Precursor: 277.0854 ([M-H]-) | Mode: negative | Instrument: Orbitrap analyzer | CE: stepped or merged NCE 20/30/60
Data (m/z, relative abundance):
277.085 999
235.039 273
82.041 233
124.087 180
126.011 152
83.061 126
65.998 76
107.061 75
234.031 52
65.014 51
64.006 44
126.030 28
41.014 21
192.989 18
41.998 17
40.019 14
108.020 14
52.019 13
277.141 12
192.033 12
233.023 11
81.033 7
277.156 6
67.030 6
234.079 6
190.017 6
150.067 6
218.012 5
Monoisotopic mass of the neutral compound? 278.0934. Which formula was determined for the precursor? C13H14ClN4O-. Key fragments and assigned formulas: 235.039 C10H8ClN4O-, 126.011 C6H5ClN-, 124.087 C6H10N3-, 107.061 C6H7N2-, 82.041 C3H4N3-. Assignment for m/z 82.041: C3H4N3-. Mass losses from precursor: C3H6 (propene) to 235.039. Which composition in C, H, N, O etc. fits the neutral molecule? C13H15ClN4O. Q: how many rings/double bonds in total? 8. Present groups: amide; aniline nitrogen; benzene ring; pyrazole; aryl chloride. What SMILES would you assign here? CC(C)n1ncc(C(=O)Nc2ccc(Cl)cc2)c1N.
